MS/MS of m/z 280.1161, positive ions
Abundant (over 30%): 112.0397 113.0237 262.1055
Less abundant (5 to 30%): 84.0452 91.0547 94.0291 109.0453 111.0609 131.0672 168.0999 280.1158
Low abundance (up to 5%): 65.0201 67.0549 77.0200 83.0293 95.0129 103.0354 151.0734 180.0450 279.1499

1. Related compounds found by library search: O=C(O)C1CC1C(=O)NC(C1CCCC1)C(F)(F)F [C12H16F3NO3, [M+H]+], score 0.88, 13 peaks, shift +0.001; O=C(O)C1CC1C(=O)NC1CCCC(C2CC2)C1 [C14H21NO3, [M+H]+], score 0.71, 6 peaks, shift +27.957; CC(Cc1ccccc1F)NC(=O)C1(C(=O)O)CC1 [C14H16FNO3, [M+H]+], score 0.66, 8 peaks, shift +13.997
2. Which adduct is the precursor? [M+H]+
3. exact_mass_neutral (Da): 279.1082
4. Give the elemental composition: C12H16F3NO3
5. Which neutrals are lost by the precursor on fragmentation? H2O (water) to 262.1055
6. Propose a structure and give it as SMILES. O=C(O)C1CC1C(=O)NC1CCCC(C(F)(F)F)C1
7. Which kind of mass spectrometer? Bruker timsTOF Pro 2
8. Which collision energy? stepped 20/40/60 eV
9. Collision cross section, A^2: 161.1
